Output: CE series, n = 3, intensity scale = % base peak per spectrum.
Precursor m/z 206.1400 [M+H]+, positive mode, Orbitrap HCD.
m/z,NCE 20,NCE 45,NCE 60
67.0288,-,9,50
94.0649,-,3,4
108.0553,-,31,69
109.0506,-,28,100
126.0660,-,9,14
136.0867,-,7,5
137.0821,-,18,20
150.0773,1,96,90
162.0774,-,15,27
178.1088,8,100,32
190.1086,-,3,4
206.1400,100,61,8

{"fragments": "178.1088 C8H12N5+, 162.0774 C7H8N5+, 150.0773 C6H8N5+", "formula": "C10H15N5", "class": "Organoheterocyclic compounds > Triazolopyrimidines", "smiles": "CCN(CC)c1cc(C)nc2ncnn12", "name": "trapidil"}
